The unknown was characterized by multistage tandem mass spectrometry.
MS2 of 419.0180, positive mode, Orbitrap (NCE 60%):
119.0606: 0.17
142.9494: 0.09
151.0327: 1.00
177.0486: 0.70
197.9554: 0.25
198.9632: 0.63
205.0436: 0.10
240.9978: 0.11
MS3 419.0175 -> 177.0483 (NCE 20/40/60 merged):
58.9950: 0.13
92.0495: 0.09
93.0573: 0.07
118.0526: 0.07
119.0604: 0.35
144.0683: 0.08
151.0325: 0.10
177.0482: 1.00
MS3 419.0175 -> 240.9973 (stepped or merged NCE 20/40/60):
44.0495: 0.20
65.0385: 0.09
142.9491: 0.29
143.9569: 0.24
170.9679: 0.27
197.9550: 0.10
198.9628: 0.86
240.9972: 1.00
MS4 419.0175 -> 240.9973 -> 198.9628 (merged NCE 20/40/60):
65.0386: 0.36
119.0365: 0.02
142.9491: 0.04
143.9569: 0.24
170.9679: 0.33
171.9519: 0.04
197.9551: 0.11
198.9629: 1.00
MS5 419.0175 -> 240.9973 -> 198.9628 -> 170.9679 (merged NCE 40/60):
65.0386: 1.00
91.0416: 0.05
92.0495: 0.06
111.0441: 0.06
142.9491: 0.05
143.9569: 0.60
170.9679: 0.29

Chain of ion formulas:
C17H16BrN4O2S+ -(C8H7BrN2O2)-> C9H9N2S+
C17H16BrN4O2S+ -(C8H6N2OS)-> C9H10BrN2O+ -(C2H4N)-> C7H6BrNO+ -(CO)-> C6H6BrN+
1. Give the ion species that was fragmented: [M+H]+
2. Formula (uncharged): C17H15BrN4O2S
3. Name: KH7
4. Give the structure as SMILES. c1(O)ccc(Br)cc1C=NNC(=O)C(C)Sc1nc2ccccc2[nH]1
